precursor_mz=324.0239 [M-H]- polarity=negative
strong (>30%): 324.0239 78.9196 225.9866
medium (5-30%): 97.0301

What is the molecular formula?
C14H16BrNO3
Label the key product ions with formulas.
225.9866 C9H9BrNO-, 97.0301 C5H5O2-, 78.9196 Br-
SMILES:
Cc1ccc(C(=O)N(C)C2CC(C(=O)O)C2)c(Br)c1
Instrument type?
Bruker timsTOF Pro 2
Energy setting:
stepped 20/40/60 eV
CCS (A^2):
177.2
